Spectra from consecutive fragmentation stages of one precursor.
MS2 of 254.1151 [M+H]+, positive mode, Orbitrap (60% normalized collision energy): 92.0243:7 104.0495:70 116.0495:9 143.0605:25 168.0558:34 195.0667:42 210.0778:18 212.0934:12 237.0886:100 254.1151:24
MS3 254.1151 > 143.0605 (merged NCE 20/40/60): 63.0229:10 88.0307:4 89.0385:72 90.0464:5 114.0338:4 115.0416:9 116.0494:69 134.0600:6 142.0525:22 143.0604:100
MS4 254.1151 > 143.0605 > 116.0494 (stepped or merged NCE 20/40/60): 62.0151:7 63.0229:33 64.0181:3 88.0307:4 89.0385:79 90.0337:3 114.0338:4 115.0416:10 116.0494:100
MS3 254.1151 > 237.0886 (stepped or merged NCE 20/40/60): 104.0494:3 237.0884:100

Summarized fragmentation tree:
C12H12N7+ -(H3N)-> C12H9N6+
{"formula": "C12H11N7", "class": "Organoheterocyclic compounds > Pteridines and derivatives", "name": "triamterene", "smiles": "Nc1nc(N)c2nc(-c3ccccc3)c(N)nc2n1"}
